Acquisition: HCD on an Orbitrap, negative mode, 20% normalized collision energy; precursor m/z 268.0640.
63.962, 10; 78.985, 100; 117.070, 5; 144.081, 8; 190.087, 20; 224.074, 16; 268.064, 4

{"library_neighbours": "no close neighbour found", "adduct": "[M-H]-", "formula": "C12H15NO4S", "smiles": "CS(=O)(=O)N1CCc2ccccc2C1CC(=O)O"}
